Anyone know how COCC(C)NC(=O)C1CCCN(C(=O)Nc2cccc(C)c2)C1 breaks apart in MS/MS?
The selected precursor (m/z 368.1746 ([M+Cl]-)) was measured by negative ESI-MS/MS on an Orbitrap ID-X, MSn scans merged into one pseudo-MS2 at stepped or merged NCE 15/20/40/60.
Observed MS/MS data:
intermediate: [167.1190 [C9H15N2O-]	199.1450 [C10H19N2O2-]	332.1978 [C18H26N3O3-]]
dominant: [368.1747]
